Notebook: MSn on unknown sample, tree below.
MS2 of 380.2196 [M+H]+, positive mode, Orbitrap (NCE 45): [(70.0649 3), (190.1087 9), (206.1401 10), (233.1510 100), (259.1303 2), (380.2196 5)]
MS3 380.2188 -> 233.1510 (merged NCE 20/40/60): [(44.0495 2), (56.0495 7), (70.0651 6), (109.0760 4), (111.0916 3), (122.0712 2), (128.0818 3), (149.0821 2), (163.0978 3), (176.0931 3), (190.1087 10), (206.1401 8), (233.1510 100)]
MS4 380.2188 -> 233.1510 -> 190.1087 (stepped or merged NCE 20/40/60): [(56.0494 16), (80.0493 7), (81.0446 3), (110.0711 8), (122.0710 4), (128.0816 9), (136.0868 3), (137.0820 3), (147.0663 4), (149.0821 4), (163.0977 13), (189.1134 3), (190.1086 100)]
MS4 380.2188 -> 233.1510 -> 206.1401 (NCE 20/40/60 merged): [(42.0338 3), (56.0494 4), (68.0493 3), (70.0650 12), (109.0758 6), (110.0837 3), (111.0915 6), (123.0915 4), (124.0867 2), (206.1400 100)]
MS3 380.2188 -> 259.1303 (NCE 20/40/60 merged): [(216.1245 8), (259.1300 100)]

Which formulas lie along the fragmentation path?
C20H26N7O+ -(C9H9NO)-> C11H17N6+ -(C2H5N)-> C9H12N5+
C20H26N7O+ -(C9H9NO)-> C11H17N6+ -(CHN)-> C10H16N5+
C20H26N7O+ -(C8H11N)-> C12H15N6O+
{"formula": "C20H25N7O", "smiles": "CCc1ccc(NC(=O)N2CCN(c3cnn4c(CC)nnc4c3)CC2)cc1", "name": "4-{3-ETHYL-[1,2,4]TRIAZOLO[4,3-B]PYRIDAZIN-7-YL}-N-(4-ETHYLPHENYL)PIPERAZINE-1-CARBOXAMIDE"}
